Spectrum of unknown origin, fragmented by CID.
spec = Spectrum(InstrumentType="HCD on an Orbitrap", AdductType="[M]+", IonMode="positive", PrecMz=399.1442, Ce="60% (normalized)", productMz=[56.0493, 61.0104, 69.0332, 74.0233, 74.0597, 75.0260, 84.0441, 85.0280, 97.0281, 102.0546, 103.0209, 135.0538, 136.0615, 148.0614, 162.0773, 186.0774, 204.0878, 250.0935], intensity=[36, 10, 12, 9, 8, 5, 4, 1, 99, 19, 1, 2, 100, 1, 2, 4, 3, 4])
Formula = C15H23N6O5S+
Class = Nucleosides, nucleotides, and analogues > 5-deoxyribonucleosides > 5-deoxy-5-thionucleosides
Smiles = C[S+](CCC(N)C(=O)O)CC1OC(n2cnc3c(N)ncnc32)C(O)C1O
Name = S-adenosyl-L-methionine
Reported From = Homo sapiens, Arabidopsis thaliana
